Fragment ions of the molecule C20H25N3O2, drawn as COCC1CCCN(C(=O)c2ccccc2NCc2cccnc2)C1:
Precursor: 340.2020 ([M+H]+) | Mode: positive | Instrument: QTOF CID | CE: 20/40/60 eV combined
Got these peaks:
77.039|28,92.050|153,130.123|141,132.045|136,156.102|25,166.065|61,181.076|27,183.092|58,211.087|999,340.202|166
